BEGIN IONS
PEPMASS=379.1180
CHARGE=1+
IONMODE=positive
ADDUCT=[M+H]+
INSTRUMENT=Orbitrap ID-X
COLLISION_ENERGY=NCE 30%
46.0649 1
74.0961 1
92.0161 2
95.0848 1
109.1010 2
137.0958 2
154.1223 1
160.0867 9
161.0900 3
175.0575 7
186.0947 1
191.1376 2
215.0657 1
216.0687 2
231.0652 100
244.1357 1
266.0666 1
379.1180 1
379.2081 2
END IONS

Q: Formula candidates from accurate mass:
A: C13H20F2N6OS2 (-0.2 ppm), C22H18O6 (+1.0 ppm), C23H14N4O2 (-2.5 ppm), C12H24F2N2O5S2 (+3.3 ppm), C16H27O4PS2 (+5.0 ppm); 73 CHNOPSFCl formulas within 5 ppm
Q: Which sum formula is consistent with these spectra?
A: C22H18O6
Q: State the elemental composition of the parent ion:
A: C22H19O6+
Q: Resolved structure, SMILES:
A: Cc1cc2oc(=O)c(C)c(C)c2c2c1C(=O)CC(c1ccc3c(c1)OCO3)O2
Q: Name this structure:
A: 2-(1,3-benzodioxol-5-yl)-5,9,10-trimethyl-2,3-dihydro-4H,8H-pyrano[2,3-f]chromene-4,8-dione
